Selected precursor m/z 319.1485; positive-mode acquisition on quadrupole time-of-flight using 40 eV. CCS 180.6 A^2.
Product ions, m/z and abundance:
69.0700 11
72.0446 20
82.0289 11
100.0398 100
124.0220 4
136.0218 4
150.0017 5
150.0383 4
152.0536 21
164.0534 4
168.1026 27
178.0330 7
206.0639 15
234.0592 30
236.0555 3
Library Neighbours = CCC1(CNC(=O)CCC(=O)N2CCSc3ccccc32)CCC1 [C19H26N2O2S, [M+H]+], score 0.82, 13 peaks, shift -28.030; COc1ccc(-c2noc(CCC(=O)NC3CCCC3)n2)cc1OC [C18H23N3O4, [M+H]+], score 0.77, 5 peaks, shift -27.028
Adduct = [M+H]+
Formula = C17H22N2O2S
Precursor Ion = C17H23N2O2S+
Smiles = O=C(CCC(=O)N1CCSc2ccccc21)NCC1CCC1
